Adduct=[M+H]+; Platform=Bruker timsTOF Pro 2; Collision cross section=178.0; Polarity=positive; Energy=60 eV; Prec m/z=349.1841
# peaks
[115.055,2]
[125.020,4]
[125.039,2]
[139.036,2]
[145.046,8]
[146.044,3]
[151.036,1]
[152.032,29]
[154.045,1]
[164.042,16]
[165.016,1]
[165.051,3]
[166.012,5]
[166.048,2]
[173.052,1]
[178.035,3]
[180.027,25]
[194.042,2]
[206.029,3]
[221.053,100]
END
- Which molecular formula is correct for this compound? C18H22F2N4O
- Proposed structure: CN(C)C1CCN(C(=O)c2cn(C)nc2-c2ccc(F)cc2F)CC1
